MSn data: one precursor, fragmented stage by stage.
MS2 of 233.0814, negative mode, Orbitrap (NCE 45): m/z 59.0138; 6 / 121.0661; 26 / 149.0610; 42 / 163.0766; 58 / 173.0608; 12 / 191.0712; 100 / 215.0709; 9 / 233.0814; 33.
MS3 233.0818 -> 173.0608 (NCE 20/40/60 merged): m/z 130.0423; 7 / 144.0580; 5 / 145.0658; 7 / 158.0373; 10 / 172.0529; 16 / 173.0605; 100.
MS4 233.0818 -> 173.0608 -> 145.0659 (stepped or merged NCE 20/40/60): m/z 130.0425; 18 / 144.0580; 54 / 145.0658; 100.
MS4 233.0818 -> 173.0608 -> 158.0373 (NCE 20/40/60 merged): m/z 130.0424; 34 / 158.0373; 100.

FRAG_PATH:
C13H13O4- -(C2H4O2)-> C11H9O2- -(CO)-> C10H9O-
C13H13O4- -(C2H4O2)-> C11H9O2- -(CH3)-> C10H6O2-
adduct: [M-H]-
formula: C13H14O4
smiles: CC(=O)c1c(O)cc2c(c1C)C(=O)CC(O)C2
name: GTRI-02
